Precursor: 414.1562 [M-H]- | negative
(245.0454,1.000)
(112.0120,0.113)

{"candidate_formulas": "C14H27ClFN5O6 (+0.2 ppm), C20H27F2NO4S (+1.4 ppm), C16H26N5O6P (+3.4 ppm), C20H28ClF2N3S (-6.2 ppm), C17H31F2NO4S2 (-6.7 ppm); 125 CHNOPSFCl formulas within 10 ppm", "formula": "C20H27F2NO4S", "precursor_ion": "C20H26F2NO4S-", "smiles": "CC1(C)CC(NC(=O)c2c(F)ccc(S(=O)(=O)C3CCCC3)c2F)C(C)(C)O1", "instrument": "Bruker timsTOF Pro 2", "collision_energy": "40 eV", "ccs": "214.7"}
